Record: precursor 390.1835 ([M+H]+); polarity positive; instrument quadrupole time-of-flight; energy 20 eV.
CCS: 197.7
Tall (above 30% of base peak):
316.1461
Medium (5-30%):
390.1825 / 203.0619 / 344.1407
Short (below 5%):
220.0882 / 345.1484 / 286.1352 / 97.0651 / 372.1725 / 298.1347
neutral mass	389.1751
precursor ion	C20H25FN3O4+
fragments	344.1407 C18H19FN3O3+, 316.1461 C17H19FN3O2+, 220.0882 C11H11FN3O+, 203.0619 C11H8FN2O+
neutral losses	C2H6O (ethanol) to 344.1407, C3H6O2 (C3H6O2 (methyl acetate or propionic acid)) to 316.1461
formula	C20H24FN3O4
rdbe	10
groups	ester; amide; benzene ring; pyrazole; aryl fluoride
smiles	CCOC(=O)C(NC(=O)c1cc(C)n(-c2cccc(F)c2)n1)C1CCOCC1
name	ethyl 2-{[1-(3-fluorophenyl)-5-methyl-1H-pyrazol-3-yl]formamido}-2-(oxan-4-yl)acetate
